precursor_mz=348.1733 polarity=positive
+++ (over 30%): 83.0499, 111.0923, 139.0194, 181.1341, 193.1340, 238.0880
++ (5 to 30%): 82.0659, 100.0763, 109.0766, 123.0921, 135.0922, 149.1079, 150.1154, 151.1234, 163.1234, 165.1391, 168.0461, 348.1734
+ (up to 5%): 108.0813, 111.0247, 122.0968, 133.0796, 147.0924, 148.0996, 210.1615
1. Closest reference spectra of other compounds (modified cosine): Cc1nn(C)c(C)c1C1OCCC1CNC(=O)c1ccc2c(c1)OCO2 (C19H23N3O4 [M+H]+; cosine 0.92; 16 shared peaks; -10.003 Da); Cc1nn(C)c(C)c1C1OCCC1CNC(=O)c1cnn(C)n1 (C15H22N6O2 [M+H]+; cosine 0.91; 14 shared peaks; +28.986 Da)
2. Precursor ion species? [M+H]+
3. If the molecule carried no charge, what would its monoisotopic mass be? 347.1645
4. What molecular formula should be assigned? C18H22FN3O3
5. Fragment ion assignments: 238.0880 C12H13FNO3+, 139.0194 C7H4FO2+, 83.0499 C5H7O+
6. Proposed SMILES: Cc1nn(C)c(C)c1C1OCCC1CNC(=O)c1ccc(F)cc1O
7. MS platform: Bruker timsTOF Pro 2
8. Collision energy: 20/40/60 eV combined
